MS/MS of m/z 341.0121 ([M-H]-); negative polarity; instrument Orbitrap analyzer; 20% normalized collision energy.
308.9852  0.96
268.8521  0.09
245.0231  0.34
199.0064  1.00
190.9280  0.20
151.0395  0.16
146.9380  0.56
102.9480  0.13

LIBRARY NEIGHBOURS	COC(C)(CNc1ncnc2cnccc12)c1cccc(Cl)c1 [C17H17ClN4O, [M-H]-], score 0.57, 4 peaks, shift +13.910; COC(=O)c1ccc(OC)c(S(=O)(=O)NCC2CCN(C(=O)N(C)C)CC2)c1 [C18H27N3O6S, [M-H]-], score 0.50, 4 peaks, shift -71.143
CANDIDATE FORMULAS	C15H12F2O3S2 (-0.6 ppm), C12H11ClN4O4S (+1.2 ppm), C9H12ClFN4O5S (-2.1 ppm), C10H7FN6O5S (+3.2 ppm), C17H8ClFN2O3 (-4.0 ppm); 65 CHNOPSFCl formulas within 5 ppm
FORMULA	C12H11ClN4O4S
FRAGMENTS	308.9852 C11H6ClN4O3S-
